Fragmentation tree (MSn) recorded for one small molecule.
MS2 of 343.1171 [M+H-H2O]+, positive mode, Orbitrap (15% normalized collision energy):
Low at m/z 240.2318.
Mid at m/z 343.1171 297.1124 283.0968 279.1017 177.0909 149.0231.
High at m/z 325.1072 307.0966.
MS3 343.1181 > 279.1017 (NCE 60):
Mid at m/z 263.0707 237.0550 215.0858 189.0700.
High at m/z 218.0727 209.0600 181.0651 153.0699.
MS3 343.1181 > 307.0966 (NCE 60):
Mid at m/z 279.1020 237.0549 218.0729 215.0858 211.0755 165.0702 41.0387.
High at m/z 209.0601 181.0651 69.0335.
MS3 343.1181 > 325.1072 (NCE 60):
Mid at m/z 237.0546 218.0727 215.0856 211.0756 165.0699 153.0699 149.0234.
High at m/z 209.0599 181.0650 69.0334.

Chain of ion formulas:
C19H19O6+ -(CH4O3)-> C18H15O3+
C19H19O6+ -(H4O2)-> C19H15O4+
C19H19O6+ -(H2O)-> C19H17O5+
FORMULA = C19H20O7
SMILES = CC1CC(=O)C2C(O)(C1)CC(O)C13OC21C(=O)c1cccc(O)c1C3O
